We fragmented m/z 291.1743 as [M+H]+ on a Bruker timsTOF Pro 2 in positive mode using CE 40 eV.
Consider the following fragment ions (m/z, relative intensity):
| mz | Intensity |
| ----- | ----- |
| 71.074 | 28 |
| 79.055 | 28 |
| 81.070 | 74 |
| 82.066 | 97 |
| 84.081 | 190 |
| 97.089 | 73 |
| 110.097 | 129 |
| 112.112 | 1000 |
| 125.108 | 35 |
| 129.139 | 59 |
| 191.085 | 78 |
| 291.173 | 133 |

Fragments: 191.085 C7H15N2O2S+; 129.139 C7H17N2+; 112.112 C7H14N+; 110.097 C7H12N+; 97.089 C6H11N+; 84.081 C5H10N+; 82.066 C5H8N+; 81.070 C6H9+
Formula: C13H26N2O3S
Smiles: CCN1CC(C)C(NS(=O)(=O)CC2CCCCO2)C1
